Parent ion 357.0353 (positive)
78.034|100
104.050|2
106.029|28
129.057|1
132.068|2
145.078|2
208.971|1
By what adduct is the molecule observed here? [M+H]+. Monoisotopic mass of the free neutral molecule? 356.0273. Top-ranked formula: C16H13BrN4O. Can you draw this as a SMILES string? Cc1cc(NC(=O)c2cccnc2)n(-c2cccc(Br)c2)n1. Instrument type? Bruker timsTOF Pro 2. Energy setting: 60 eV. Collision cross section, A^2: 176.9.
